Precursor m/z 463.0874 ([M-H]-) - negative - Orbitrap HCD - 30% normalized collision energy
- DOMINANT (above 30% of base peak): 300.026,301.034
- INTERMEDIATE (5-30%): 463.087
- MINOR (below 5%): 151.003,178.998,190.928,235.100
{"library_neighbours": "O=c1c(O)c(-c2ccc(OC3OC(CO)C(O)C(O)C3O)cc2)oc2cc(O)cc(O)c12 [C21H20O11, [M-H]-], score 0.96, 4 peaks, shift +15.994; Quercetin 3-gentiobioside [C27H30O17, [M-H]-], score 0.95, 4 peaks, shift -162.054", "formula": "C21H20O12", "neutral_losses": "C6H10O5 (an anhydrohexose) to 301.034", "class": "Phenylpropanoids and polyketides > Flavonoids > Flavonoid glycosides", "smiles": "O=c1c(OC2OC(CO)C(O)C(O)C2O)c(-c2ccc(O)c(O)c2)oc2cc(O)cc(O)c12", "reported_from": "Hypericum perforatum, Malus pumila, Malus domestica, Crataegus monogyna and others"}
